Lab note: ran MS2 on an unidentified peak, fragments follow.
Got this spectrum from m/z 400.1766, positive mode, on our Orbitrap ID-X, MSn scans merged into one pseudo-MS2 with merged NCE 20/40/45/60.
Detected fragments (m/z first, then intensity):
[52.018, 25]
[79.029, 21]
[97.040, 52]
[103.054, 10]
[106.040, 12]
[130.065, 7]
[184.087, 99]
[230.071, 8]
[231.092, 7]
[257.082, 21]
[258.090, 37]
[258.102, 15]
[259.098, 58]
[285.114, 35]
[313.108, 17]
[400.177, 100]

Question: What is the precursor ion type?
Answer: [M+H]+
Question: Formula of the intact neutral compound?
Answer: C23H21N5O2
Question: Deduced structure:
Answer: O=C(c1cccc(Nc2c(-c3ccccc3)nc3cnccn23)c1)N1CCOCC1
Question: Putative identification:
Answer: N-[3-(MORPHOLINE-4-CARBONYL)PHENYL]-2-PHENYLIMIDAZO[1,2-A]PYRAZIN-3-AMINE
